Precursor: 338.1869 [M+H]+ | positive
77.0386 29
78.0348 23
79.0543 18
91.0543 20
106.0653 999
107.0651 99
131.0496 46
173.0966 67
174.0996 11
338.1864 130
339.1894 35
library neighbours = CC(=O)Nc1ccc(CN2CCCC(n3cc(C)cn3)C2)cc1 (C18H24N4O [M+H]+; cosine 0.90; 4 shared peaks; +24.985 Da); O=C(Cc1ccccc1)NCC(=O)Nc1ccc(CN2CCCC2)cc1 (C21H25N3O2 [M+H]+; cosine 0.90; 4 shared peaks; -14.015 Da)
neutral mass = 337.1790
formula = C20H23N3O2
fragments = 173.0966 C12H13O+; 131.0496 C9H7O+; 106.0653 C7H8N+
diagnostic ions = 77.0386 = phenyl
smiles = O=C(NCCc1ccncc1)NC1CC2(CCC2)Oc2ccccc21
instrument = Bruker timsTOF Pro 2
collision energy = 20/40/60 eV combined
ccs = 176.0
